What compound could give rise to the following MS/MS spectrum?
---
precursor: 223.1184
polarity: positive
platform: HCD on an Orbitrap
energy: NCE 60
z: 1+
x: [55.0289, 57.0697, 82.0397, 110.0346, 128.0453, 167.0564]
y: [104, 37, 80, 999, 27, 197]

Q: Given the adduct [M+H]+, what is the neutral mass? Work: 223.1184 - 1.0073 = 222.1111 Da.
A 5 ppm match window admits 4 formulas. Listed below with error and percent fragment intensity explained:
C10H22OS2 -0.4 ppm, 16%
C5H15ClN8 +1.4 ppm, 79%
C10H14N4O2 -2.5 ppm, 100%
Taking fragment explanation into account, C10H14N4O2 ranks highest (-2.5 ppm; RDBE 6).
The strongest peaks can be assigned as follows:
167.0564 C6H7N4O2+, loss of butene (C4H8)
57.0697 C4H9+, loss of C6H6N4O2; butyl cation
Proposed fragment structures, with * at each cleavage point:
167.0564 *n1c(=O)n(C)c(=O)c2[nH]cnc21
57.0697 *CC(C)C
Our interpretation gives 3-Isobutyl-1-methylxanthine (C10H14N4O2): CC(C)Cn1c(=O)n(C)c(=O)c2[nH]cnc21
Compound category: Imidazopyrimidines / Purines and purine derivatives
